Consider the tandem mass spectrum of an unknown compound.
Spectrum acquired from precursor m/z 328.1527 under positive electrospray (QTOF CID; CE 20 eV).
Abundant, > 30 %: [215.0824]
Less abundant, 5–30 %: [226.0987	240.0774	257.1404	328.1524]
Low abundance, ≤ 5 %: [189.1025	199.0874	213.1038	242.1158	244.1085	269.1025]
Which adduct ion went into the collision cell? [M+H]+
Which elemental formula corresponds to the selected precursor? C15H18N7O2+
Fragment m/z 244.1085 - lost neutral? C2H4N4
Formula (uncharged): C15H17N7O2
What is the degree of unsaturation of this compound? 11
Substructures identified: amide; methoxy; benzene ring; pyrazole
Structure, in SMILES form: COc1ccc(-n2nc(C(=O)NCc3nnn(C)n3)cc2C)cc1
